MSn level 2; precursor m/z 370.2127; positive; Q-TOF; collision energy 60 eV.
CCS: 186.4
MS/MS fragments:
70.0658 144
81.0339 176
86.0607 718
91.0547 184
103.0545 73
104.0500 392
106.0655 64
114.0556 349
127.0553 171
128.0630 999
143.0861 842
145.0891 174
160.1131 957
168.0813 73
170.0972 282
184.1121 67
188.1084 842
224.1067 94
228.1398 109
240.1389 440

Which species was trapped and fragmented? [M+H]+
Identify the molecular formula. C21H27N3O3
Present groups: amide; benzene ring; pyrrolidine
What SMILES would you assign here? CC(=O)N(C)CC(=O)N1CCCC1c1nc(-c2ccccc2)c(C(C)C)o1
